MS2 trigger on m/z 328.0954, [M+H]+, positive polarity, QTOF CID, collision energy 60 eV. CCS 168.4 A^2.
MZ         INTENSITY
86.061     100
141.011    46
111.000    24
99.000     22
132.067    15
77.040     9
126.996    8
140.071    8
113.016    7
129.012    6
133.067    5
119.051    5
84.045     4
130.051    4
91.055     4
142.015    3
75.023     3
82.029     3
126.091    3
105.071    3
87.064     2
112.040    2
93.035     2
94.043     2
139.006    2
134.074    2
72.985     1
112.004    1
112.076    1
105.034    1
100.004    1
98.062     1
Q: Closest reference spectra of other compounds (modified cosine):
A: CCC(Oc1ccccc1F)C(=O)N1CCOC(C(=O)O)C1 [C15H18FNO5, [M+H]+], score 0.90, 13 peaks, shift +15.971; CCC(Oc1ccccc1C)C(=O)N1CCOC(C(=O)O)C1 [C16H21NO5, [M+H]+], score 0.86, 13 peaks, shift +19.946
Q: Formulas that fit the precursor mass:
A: C14H18FN3OS2 (+1.8 ppm), C15H18ClNO5 (+2.4 ppm), C14H19ClN3O2P (-6.8 ppm), C15H19FNO2PS (+7.1 ppm); 65 CHNOPSFCl formulas within 10 ppm
Q: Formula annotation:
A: C15H18ClNO5
Q: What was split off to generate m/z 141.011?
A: C8H13NO4
Q: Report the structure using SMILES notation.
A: CCC(Oc1ccccc1Cl)C(=O)N1CCOC(C(=O)O)C1
